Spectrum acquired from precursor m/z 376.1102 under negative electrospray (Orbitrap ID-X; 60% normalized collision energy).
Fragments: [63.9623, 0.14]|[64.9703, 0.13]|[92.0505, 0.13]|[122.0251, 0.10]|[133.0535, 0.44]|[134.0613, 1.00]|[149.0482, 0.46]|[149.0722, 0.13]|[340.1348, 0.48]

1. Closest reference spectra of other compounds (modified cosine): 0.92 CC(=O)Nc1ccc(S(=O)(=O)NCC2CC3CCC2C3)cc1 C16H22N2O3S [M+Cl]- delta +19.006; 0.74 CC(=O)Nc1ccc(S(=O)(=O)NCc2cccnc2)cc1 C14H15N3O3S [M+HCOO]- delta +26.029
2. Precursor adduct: [M+Cl]-
3. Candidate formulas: C15H23N3O4S (-0.4 ppm), C13H17F2N7O2 (-1.1 ppm), C14H21FN5O2P (-2.6 ppm), C12H21F2N3O6 (+2.8 ppm); 26 CHNOPSFCl formulas within 5 ppm
4. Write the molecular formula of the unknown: C15H23N3O4S
5. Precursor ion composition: C15H23ClN3O4S-
6. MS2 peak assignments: 340.1348 C15H22N3O4S-; 134.0613 C8H8NO-; 63.9623 O2S-
7. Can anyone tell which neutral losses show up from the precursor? ClH (hydrogen chloride) to 340.1348
8. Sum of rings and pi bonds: 6
9. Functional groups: amide; tertiary amine; sulfonamide; benzene ring; morpholine
10. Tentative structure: CC(=O)Nc1ccc(S(=O)(=O)NCCCN2CCOCC2)cc1
